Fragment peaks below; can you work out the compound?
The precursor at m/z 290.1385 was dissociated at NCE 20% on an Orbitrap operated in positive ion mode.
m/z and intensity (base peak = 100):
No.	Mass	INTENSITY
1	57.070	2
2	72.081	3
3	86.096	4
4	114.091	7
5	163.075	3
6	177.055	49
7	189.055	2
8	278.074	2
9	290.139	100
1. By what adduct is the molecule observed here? [M+H]+
2. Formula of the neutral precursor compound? C16H19NO4
3. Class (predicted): Coumarins and derivatives
4. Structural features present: amide, benzene ring
5. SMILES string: Cc1cc(=O)oc2cc(OCC(=O)NCC(C)C)ccc12
